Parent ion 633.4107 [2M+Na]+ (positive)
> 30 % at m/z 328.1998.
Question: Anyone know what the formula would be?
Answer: C17H27N3O2
Question: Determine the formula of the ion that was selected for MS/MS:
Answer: C34H54N6NaO4+
Question: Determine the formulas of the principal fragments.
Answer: 328.1998 C17H27N3NaO2+
Question: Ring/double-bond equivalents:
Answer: 6
Question: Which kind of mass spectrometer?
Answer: Bruker timsTOF Pro 2
Question: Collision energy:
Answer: 20 eV
Question: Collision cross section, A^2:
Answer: 256.1
